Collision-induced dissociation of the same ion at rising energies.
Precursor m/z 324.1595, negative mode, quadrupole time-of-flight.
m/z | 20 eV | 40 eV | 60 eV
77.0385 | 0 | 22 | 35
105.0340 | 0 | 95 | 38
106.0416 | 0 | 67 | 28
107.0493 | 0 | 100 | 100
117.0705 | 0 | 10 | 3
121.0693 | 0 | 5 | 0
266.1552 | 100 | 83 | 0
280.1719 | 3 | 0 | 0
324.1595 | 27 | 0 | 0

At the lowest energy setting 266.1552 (C18H20NO-) is the base peak; at the highest, 107.0493 (C7H7O-) is.
{"adduct": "[M-H]-", "fragments": "266.1552 C18H20NO-; 107.0493 C7H7O-; 106.0416 C7H6O-; 105.0340 C7H5O-; 77.0385 C6H5-", "formula": "C20H23NO3", "smiles": "C(C1CC1c1ccccc1)N(C)Cc1ccc(OCC(=O)O)cc1"}
